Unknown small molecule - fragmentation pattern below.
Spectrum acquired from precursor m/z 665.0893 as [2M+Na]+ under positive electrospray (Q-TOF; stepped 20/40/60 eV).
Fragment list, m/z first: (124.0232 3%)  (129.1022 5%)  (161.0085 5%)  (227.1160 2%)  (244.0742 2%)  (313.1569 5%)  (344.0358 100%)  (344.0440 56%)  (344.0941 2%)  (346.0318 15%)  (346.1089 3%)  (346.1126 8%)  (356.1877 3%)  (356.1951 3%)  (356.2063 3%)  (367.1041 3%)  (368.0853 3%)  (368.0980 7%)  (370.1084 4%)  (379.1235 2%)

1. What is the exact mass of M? 321.0493
2. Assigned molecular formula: C15H15NO3S2
3. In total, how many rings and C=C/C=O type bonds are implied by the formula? 9
4. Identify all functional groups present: carboxylic acid; amide; thioether; benzene ring; thiophene
5. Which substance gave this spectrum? 3-(3-methyl-1-benzothiophene-2-amido)thiolane-3-carboxylic acid
6. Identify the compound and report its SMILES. Cc1c(C(=O)NC2(C(=O)O)CCSC2)sc2ccccc12
